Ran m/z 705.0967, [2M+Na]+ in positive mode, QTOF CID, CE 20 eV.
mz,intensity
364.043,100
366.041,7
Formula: C15H13F2NO4S
